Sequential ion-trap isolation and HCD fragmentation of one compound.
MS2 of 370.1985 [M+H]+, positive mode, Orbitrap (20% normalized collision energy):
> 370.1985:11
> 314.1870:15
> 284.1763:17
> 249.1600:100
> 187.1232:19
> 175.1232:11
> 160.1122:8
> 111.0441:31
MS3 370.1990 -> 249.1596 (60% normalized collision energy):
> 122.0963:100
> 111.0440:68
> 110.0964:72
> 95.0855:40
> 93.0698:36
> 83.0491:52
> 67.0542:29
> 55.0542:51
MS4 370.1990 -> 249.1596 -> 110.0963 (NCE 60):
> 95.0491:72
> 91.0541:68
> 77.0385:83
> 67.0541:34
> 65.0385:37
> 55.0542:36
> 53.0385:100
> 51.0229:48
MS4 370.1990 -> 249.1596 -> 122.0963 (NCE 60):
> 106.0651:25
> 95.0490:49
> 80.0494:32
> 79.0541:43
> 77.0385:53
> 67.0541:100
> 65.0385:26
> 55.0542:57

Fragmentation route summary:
C18H24N7O2+ -(C4H3N5)-> C14H21N2O2+ -(C7H9NO2)-> C7H12N+
C18H24N7O2+ -(C4H3N5)-> C14H21N2O2+ -(C6H9NO2)-> C8H12N+
1. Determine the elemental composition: C18H23N7O2
2. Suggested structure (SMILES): O=C(NCC12CCCC1CN(c1ccc3nnnn3n1)C2)C1=CCOCC1
